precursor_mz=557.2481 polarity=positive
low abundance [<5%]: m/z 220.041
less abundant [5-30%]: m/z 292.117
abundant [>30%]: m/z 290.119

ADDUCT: [2M+Na]+
FORMULA: C14H21NO2S
SMILES: O=S(=O)(NC(C)(C)CC)c1ccc2c(c1)CCC2
NAME: N-(2-methylbutan-2-yl)-2,3-dihydro-1H-indene-5-sulfonamide
INSTRUMENT: Bruker timsTOF Pro 2
COLLISION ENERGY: stepped 20/40/60 eV
CCS: 246.8
